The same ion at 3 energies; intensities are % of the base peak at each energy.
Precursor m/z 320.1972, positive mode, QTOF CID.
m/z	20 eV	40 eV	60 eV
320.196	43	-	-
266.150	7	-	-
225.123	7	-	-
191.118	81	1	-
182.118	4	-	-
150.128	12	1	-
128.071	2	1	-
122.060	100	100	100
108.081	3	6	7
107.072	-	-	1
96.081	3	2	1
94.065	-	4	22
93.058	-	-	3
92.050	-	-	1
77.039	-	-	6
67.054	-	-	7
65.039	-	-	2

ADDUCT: [M+H]+
FORMULA: C17H25N3O3
SMILES: C1(N(CC(=O)O)CC2CC2)CC(NC(=O)c2ccc(C)n2C)C1
